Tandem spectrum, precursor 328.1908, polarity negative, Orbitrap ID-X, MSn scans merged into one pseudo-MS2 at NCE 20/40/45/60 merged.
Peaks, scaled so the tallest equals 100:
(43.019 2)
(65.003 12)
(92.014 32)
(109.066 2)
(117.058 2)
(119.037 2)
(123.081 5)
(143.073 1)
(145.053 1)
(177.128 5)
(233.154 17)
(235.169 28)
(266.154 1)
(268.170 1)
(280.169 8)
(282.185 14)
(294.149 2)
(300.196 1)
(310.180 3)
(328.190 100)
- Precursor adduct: [M-H]-
- Which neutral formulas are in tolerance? C13H24FN7O2 (+1.6 ppm), C10H25F2N7O3 (-1.9 ppm), C20H27NO3 (-3.1 ppm), C11H29FN5O3P (-3.4 ppm), C18H26F3NO (+4.3 ppm); 10 CHNOPSFCl formulas within 5 ppm
- what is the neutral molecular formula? C20H27NO3
- Major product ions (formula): 282.185 C19H24NO-; 235.169 C15H23O2-; 233.154 C15H21O2-; 92.014 C5H2NO-; 65.003 C4HO-
- Class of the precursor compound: Steroids and steroid derivatives / Estrane steroids
- Assigned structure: C1(O)CCC2C3CCC45OC4C(O)=C(C#N)CC5(C)C3CCC12C
- Chemical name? Trilostane
